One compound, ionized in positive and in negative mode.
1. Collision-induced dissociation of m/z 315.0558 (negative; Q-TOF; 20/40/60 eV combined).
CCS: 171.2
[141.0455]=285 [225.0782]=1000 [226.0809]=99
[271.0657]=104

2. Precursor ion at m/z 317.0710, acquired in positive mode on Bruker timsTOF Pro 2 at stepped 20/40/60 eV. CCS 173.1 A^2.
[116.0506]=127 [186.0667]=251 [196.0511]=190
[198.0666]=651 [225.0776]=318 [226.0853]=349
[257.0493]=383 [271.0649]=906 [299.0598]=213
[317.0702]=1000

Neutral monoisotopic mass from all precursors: 316.0631 from 315.0558 as [M-H]-; 316.0637 from 317.0710 as [M+H]+.
formula: C14H12N4O3S
fragments: from the [M+H]+ precursor, 299.0598 C14H11N4O2S+, 271.0649 C13H11N4OS+, 257.0493 C12H9N4OS+, 225.0776 C12H9N4O+, 196.0511 C11H6N3O+
smiles: C(SCC(=O)O)c1nc2c(cnn2-c2ccccc2)c(=O)[nH]1
